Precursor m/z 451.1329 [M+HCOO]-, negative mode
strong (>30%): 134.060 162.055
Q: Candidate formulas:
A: C18H29Cl2N2O2P (+0.8 ppm), C23H22N2O3S (-1.0 ppm), C15H24ClFN6O2S (-1.7 ppm); 86 CHNOPSFCl formulas within 5 ppm
Q: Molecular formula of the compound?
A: C23H22N2O3S
Q: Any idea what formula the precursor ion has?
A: C24H23N2O5S-
Q: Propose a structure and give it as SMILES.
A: COc1ccccc1OCC(=O)N(C)C(c1cccs1)c1c[nH]c2ccccc12
Q: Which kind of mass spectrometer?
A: Orbitrap ID-X
Q: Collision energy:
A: NCE 20%
